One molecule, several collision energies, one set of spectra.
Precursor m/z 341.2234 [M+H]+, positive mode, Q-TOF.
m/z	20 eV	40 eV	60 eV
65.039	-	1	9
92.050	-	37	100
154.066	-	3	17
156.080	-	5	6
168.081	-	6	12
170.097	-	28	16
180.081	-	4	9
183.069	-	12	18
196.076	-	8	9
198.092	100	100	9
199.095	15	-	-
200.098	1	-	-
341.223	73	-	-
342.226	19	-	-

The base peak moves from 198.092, C13H12NO+, at the lowest energy to 92.050, C6H6N+, at the highest.
fragments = 198.092 C13H12NO+, 183.069 C12H9NO+, 170.097 C12H12N+, 168.081 C12H10N+, 154.066 C11H8N+, 92.050 C6H6N+
formula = C21H28N2O2
smiles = CC1(C)CC(CNCc2ccccc2OCc2ccccn2)CCO1
name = [(2,2-dimethyloxan-4-yl)methyl]({2-[(pyridin-2-yl)methoxy]phenyl}methyl)amine
